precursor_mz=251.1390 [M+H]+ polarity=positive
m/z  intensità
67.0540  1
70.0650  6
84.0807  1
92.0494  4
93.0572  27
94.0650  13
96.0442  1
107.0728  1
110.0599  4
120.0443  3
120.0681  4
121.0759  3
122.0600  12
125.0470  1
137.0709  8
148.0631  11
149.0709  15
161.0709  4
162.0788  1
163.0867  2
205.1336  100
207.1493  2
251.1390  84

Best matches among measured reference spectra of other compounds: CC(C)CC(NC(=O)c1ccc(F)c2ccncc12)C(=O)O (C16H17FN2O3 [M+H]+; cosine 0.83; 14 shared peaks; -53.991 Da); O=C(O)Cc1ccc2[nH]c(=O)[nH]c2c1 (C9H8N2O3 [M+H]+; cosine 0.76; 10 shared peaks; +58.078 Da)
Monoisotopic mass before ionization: 250.1317
Provide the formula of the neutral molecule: C13H18N2O3
Formula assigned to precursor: C13H19N2O3+
Give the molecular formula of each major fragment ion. 205.1336 C12H17N2O+; 149.0709 C8H9N2O+; 122.0600 C7H8NO+; 94.0650 C6H8N+; 93.0572 C6H7N+
Q: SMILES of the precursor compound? Cc1cncc(C(=O)NC(CC(C)C)C(=O)O)c1
MS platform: Orbitrap ID-X
Which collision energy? merged NCE 20/30/60
